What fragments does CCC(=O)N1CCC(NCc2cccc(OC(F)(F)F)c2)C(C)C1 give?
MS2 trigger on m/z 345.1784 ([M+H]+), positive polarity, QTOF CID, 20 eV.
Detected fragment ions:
98.097 100 C6H12N+
345.179 78 C17H24F3N2O2+
154.123 33 C9H16NO+
142.123 6 C8H16NO+
175.037 4 C8H6F3O+
CCS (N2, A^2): 178.1
